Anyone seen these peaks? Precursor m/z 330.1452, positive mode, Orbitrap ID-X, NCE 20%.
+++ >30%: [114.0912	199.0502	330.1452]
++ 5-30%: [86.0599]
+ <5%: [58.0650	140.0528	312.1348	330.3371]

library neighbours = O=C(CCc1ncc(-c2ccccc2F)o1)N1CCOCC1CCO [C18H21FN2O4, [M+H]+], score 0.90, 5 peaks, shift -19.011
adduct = [M+H]+
formula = C17H19N3O4
fragments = 199.0502 C11H7N2O2+; 114.0912 C6H12NO+; 86.0599 C4H8NO+
smiles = O=C(c1cccc(Oc2cnccn2)c1)N1CCOCC1CCO
